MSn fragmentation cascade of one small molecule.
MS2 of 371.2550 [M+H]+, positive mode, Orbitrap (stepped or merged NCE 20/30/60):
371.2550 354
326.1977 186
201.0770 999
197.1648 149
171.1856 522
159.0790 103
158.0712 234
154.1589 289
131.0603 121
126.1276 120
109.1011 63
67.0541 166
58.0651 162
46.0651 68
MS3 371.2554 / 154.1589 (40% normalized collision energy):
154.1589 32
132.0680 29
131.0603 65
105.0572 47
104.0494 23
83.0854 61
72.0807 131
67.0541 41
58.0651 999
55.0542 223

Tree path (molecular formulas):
C20H31N6O+, minus C10H11N5O gives C10H20N+
FORMULA	C20H30N6O
SMILES	n1ccn(-c2ccc(CNC(=O)NCC(C3CCCCC3)N(C)C)cn2)c1
